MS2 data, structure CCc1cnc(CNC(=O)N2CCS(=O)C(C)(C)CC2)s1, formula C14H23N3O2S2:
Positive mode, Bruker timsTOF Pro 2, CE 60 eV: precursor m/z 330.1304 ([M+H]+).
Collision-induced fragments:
Big peaks (>30%)	126.0378,99.0268
Mid-size peaks (5-30%)	77.0065,65.0396
Small peaks (<5%)	97.0114,82.0664,106.0327,93.0577
